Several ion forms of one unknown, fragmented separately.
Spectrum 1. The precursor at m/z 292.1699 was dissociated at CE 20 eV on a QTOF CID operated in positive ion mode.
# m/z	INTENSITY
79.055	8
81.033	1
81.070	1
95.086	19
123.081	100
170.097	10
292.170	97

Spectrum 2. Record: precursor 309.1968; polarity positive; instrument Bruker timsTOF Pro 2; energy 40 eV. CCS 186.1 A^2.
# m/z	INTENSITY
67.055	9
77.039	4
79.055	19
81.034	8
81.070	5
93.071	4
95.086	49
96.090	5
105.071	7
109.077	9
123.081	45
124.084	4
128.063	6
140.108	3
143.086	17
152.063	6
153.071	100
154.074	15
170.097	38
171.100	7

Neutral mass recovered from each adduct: 308.1892 from 292.1699 as [M+H-NH3]+, 308.1895 from 309.1968 as [M+H]+.
Formula: C20H24N2O
Fragments: from the [M+H-NH3]+ precursor, 170.097 C12H12N+, 123.081 C8H11O+, 95.086 C7H11+, 79.055 C6H7+
Smiles: NCC(NC(=O)C1C2CCCCC21)c1ccc2ccccc2c1
